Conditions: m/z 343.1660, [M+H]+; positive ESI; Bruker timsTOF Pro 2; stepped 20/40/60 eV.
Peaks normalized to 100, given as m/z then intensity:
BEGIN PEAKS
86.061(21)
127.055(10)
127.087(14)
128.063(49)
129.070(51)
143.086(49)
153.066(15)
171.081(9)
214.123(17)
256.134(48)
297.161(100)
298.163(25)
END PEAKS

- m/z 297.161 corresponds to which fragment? C18H21N2O2+
- NEUTRAL_LOSSES: CH2O2 (formic acid (or H2O + CO)) to 297.161
- Molecular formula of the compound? C19H22N2O4
- What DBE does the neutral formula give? 10
- What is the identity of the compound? 1-{[(3,5-dimethyl-1,2-oxazol-4-yl)(methyl)carbamoyl]methyl}-1,2,3,4-tetrahydronaphthalene-1-carboxylic acid
- Any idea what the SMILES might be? Cc1noc(C)c1N(C)C(=O)CC1(C(=O)O)CCCc2ccccc21
